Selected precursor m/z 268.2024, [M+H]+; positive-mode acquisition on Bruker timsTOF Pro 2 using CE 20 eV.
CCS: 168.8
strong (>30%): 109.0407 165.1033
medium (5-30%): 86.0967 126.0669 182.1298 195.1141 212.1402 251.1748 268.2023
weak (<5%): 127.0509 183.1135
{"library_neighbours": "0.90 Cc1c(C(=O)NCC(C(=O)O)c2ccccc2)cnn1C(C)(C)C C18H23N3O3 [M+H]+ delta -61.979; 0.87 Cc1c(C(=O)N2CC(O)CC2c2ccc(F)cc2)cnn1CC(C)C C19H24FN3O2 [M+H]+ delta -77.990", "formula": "C14H25N3O2", "fragments": "212.1402 C10H18N3O2+, 165.1033 C9H13N2O+, 109.0407 C5H5N2O+", "smiles": "CCC(C)(CO)NC(=O)c1cnn(C(C)(C)C)c1C"}
